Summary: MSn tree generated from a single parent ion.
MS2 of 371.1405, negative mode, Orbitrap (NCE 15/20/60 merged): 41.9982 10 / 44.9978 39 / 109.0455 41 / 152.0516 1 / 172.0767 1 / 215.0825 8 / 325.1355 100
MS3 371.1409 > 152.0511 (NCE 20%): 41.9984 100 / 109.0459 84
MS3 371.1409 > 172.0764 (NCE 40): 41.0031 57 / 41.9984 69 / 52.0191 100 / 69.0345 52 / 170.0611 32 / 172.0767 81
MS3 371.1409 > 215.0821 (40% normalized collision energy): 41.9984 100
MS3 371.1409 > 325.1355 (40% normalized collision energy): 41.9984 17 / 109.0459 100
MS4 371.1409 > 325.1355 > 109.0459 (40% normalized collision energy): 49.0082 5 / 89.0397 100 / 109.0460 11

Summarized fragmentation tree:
C20H20FN2O4- -(C9H10FNO3)-> C11H10NO-
C20H20FN2O4- -(C8H9FO2)-> C12H11N2O2-
C20H20FN2O4- -(CH2O2)-> C19H18FN2O2- -(C12H12N2O2)-> C7H6F-
Q: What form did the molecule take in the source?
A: [M+HCOO]-
Q: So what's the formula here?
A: C19H19FN2O2
Q: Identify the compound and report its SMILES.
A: O=C(Cc1cccc(F)c1)NC1CCC(=O)NC1c1ccccc1
